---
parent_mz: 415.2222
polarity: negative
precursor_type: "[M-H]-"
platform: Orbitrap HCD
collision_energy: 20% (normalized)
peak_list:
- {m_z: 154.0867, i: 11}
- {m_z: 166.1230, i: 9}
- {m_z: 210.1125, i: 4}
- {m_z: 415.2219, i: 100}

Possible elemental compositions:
C23H35ClF2O2 (+0.3 ppm), C16H37N2O8P (+1.7 ppm), C27H32N2S (+2.1 ppm), C23H32N2O5 (-4.0 ppm), C29H30F2 (-5.0 ppm); 40 CHNOPSFCl formulas within 5 ppm
Molecular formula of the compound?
C23H32N2O5
What's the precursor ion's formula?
C23H31N2O5-
Identify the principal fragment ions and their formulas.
210.1125 C11H16NO3-; 166.1230 C10H16NO-; 154.0867 C8H12NO2-
Structure, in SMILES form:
CCOC(=O)C(CCc1ccccc1)NC(C)C(=O)N1C(C(=O)O)CC2CCCC21
Assigned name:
Ramipril (Altace)
